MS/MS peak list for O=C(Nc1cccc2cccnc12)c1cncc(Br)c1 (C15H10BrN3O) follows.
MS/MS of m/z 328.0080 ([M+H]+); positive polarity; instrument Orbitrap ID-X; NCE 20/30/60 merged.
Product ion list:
[128.0493, 23.8],
[146.0599, 10.2],
[155.9442, 20.4],
[173.9548, 21.8],
[183.9391, 18.3],
[309.9974, 100.0],
[328.0078, 54.0]
